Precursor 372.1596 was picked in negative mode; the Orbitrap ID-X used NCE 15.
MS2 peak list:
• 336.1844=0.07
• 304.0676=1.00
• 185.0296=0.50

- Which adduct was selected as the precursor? [M+Cl]-
- Formula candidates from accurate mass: C19H23N5O (-0.2 ppm), C15H28FNO6 (+0.4 ppm), C19H31NS2 (+1.2 ppm), C11H27N7O3S (+1.7 ppm), C16H29F2NO2S (+4.4 ppm); 11 CHNOPSFCl formulas within 5 ppm
- Molecular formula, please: C19H23N5O
- Peak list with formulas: 336.1844 C19H22N5O-
- What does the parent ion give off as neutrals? ClH (hydrogen chloride) to 336.1844
- Structure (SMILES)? CCn1cnnc1C1CCCCN1C(=O)Cc1c[nH]c2ccccc12
- Any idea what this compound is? 1-[2-(4-ETHYL-4H-1,2,4-TRIAZOL-3-YL)PIPERIDIN-1-YL]-2-(1H-INDOL-3-YL)ETHAN-1-ONE
